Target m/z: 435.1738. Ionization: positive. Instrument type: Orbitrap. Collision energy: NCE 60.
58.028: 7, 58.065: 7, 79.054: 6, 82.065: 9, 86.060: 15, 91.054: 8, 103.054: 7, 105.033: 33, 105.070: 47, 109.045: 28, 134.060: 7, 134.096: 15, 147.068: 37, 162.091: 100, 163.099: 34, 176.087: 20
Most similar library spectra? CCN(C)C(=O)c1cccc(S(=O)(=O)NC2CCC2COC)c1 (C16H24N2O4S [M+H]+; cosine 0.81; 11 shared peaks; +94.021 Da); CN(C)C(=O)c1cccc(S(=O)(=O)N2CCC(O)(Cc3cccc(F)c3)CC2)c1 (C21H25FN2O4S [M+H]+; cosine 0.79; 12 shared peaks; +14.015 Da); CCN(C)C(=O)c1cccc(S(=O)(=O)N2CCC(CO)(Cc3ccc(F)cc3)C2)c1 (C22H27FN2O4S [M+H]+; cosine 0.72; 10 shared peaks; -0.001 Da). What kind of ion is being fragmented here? [M+H]+. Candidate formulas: C21H29ClF2O5 (-1.5 ppm), C17H36ClO6PS (+1.5 ppm), C22H27FN2O4S (-2.4 ppm), C19H28ClF5O3 (+4.2 ppm); 96 CHNOPSFCl formulas within 5 ppm. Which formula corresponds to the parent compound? C22H27FN2O4S. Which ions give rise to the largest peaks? 162.091 C10H12NO+; 147.068 C9H9NO+; 105.070 C8H9+. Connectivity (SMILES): CCN(C)C(=O)c1cccc(S(=O)(=O)N2CCC(O)(Cc3ccccc3F)CC2)c1.
